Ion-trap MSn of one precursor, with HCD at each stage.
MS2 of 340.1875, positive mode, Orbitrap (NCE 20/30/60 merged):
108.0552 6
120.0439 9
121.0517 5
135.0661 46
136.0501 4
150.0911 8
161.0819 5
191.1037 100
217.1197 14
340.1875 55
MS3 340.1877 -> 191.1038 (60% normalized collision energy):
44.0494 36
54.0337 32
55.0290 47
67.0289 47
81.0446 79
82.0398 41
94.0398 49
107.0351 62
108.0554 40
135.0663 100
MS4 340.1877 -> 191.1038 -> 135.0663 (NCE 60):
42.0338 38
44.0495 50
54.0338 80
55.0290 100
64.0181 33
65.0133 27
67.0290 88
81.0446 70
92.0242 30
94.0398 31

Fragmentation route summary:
C17H22N7O+ -(C9H11NO)-> C8H11N6+ -(C2H4N2)-> C6H7N4+
ADDUCT	[M+H]+
FORMULA	C17H21N7O
SMILES	CCn1nnc2c(N3CCN(c4ccccc4OC)CC3)ncnc21
